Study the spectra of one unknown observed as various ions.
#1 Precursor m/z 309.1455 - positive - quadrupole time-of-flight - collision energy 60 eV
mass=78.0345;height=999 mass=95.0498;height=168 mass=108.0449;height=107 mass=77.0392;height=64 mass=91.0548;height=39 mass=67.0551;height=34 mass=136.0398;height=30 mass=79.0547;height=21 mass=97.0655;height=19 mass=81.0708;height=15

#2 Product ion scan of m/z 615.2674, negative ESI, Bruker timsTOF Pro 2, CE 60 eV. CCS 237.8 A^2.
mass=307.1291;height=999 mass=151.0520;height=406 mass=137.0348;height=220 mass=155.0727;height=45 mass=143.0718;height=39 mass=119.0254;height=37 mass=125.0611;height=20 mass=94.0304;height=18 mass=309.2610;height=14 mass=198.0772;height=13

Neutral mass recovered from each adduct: 308.1382 from 309.1455 as [M+H]+; 308.1373 from 615.2674 as [2M-H]-.
{"formula": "C15H20N2O5", "fragments": "from the [2M-H]- precursor, 307.1291 C15H19N2O5-, 155.0727 C8H11O3-, 151.0520 C7H7N2O2-, 143.0718 C7H11O3-, 137.0348 C6H5N2O2-", "smiles": "n1cccc(OC)c1C(=O)NCC(C(=O)O)C1CCOCC1"}
